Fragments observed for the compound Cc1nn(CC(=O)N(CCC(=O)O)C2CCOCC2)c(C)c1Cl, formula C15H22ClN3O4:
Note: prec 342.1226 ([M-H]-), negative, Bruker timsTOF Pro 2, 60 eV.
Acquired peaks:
100.0767:88[C5H10NO-] 102.0098:82 129.0232:860[C5H6ClN2-] 143.0386:213[C6H8ClN2-] 172.0980:999[C8H14NO3-]
